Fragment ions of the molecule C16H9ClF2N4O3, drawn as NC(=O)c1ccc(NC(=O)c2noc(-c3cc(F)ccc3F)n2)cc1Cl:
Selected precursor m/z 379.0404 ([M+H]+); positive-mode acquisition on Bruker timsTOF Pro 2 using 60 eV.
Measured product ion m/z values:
ProductMz|Relative
179.9853|1000
123.9954|784
141.0174|162
113.0205|118
151.9902|81
126.0104|42
110.9999|37
141.0701|36
154.0059|36
115.0290|34
90.0342|34
179.0003|32
119.0360|23
197.0118|21
Ion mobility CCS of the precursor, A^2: 191.0
